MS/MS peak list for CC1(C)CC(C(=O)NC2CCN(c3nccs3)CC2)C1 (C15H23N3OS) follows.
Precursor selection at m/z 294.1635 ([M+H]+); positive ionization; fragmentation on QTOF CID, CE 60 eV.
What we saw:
{"ms2": {"86.0063": 14, "99.0150": 3, "111.0013": 5, "112.0224": 6, "113.0175": 100, "125.0170": 3, "139.0328": 24, "167.0642": 6}}
